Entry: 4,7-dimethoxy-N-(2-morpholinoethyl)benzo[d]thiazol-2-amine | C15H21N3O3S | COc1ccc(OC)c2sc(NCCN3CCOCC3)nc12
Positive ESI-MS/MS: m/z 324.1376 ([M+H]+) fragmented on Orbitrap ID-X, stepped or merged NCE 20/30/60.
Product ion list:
| m/z | rel. int. |
|---|---|
| 324.137 | 100 |
| 237.069 | 94 |
| 114.091 | 82 |
| 207.022 | 60 |
| 70.065 | 21 |
| 222.046 | 17 |
| 84.080 | 8 |
| 42.034 | 5 |
| 86.096 | 3 |
